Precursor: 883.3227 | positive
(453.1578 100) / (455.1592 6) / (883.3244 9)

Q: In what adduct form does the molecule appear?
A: [2M+Na]+
Q: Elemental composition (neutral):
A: C21H26N4O4S
Q: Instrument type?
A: Bruker timsTOF Pro 2
Q: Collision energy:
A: stepped 20/40/60 eV
Q: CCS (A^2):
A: 281.8
